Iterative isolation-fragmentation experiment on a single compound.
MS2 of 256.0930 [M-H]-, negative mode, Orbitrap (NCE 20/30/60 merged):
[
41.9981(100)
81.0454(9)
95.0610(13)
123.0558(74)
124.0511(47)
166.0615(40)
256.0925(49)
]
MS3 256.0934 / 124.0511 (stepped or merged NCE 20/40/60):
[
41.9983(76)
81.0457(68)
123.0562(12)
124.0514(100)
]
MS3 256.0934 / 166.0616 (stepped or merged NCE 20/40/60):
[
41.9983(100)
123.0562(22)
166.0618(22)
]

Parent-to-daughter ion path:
C10H14N3O5-, minus C5H8O4 gives C5H6N3O-
C10H14N3O5-, minus C3H6O3 gives C7H8N3O2-
1. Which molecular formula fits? C10H15N3O5
2. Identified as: 5-Methylcytidine
3. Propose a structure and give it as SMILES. Cc1cn(C2OC(CO)C(O)C2O)c(=O)nc1N
